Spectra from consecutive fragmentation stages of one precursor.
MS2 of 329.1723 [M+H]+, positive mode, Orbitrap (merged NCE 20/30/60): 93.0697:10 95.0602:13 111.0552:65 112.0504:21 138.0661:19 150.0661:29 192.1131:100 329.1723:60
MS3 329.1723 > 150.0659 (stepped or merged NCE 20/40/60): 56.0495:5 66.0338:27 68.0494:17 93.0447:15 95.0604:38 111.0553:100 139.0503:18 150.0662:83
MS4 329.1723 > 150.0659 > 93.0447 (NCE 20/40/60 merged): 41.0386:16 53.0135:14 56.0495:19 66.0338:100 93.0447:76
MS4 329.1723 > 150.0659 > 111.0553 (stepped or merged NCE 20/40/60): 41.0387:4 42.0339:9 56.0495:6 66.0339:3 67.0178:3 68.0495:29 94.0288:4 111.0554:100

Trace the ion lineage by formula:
C16H21N6O2+ -(C9H13N3O)-> C7H8N3O+ -(C2H3NO)-> C5H5N2+
C16H21N6O2+ -(C9H13N3O)-> C7H8N3O+ -(C2HN)-> C5H7N2O+
1. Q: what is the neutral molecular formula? C16H20N6O2
2. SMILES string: Cc1ccnc(C(=O)N2CCC(C3CC3)C2c2n[nH]c(=O)n2C)n1
